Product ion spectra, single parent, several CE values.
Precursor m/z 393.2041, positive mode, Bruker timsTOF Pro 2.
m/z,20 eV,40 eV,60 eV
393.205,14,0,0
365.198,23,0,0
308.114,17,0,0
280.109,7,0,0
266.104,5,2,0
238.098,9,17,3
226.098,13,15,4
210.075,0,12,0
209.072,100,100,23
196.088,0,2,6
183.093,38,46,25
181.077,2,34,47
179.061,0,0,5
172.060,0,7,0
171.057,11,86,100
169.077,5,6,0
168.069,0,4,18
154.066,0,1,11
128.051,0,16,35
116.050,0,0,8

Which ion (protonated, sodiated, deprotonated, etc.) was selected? [M+H]+. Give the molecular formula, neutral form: C21H24N6O2. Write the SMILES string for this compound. Cc1c(C(=O)NCCC(=O)NC2CCCC2)nnn1-c1cccc2ncccc12.
